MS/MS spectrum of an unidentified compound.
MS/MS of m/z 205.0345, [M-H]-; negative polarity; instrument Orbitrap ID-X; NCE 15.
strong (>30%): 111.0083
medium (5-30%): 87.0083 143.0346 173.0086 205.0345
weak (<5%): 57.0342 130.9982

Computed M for [M-H]-: 205.0345 + 1.0073 = 206.0418
Formula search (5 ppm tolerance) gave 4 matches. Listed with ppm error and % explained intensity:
C6H5F3N4O +1.1 ppm, 1%
C8H9ClF2N2 -2.2 ppm, 0%
C8H11FO3S +2.3 ppm, 81%
C7H10O7 -4.3 ppm, 100%
Note: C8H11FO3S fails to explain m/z 143.0346, but C7H10O7 accounts for it as C6H7O4-.
We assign C7H10O7, which fits the MS/MS peaks best (-4.3 ppm; RDBE = 3).
Top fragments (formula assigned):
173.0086 C6H5O6-, loss of methanol (CH4O)
143.0346 C6H7O4-, loss of CH2O3
111.0083 C5H3O3-, loss of C2H6O4
87.0083 C3H3O3-, loss of C4H6O4
Substructures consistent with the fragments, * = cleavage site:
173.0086 *C(=O)CC(O)(CC(=O)O)C(=O)O
Which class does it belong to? Organic acids and derivatives > Carboxylic acids and derivatives > Tricarboxylic acids and derivatives
Known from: Opuntia ficus-indica
The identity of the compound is C(O)(CC(=O)O)(CC(=O)OC)C(=O)O, formula C7H10O7.
Remember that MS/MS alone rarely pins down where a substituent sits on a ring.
